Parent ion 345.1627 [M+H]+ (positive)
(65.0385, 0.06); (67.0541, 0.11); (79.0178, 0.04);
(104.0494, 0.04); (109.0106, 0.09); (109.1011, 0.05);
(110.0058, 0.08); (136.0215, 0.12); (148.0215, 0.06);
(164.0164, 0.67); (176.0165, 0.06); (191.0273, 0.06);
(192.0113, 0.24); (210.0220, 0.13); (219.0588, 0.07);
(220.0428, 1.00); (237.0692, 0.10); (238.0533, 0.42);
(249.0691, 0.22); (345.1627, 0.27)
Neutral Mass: 344.1558
Formula: C19H24N2O2S
Fragments: 220.0428 C11H10NO2S+, 192.0113 C9H6NO2S+, 164.0164 C8H6NOS+
Groups: amide; pyridine; thiophene
Name: N-[2-(CYCLOHEX-1-EN-1-YL)ETHYL]-5-ETHYL-2-METHYL-4-OXO-4H,5H-THIENO[3,2-C]PYRIDINE-3-CARBOXAMIDE
Smiles: CCn1ccc2sc(C)c(C(=O)NCCC3=CCCCC3)c2c1=O
Instrument: Orbitrap ID-X, MSn scans merged into one pseudo-MS2
Collision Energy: merged NCE 20/30/40/60
